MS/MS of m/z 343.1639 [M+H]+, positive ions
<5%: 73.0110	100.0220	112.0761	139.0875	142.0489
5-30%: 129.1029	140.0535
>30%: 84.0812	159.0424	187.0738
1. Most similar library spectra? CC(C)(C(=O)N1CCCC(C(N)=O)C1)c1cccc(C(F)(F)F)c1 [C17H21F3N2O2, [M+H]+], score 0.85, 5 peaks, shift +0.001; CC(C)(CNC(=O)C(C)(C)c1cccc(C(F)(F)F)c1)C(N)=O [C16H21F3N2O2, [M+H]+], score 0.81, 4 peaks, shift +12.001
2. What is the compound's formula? C17H21F3N2O2
3. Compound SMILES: FC(F)(F)c1cccc(C(C)(C)C(=O)NC2CCCCNC2=O)c1
4. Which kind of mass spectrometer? Bruker timsTOF Pro 2
5. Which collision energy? 40 eV
6. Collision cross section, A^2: 177.1
